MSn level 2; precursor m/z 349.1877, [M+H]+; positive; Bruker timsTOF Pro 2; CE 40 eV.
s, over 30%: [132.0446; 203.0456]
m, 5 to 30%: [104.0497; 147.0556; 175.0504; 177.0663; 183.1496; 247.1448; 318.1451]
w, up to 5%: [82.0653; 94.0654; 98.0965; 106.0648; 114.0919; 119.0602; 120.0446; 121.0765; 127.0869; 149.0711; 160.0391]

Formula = C17H24N4O4
Name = 1-[2-({3-[4-(hydroxymethyl)piperidine-1-carbonyl]phenyl}amino)acetyl]-3-methylurea
Smiles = CNC(=O)NC(=O)CNc1cccc(C(=O)N2CCC(CO)CC2)c1
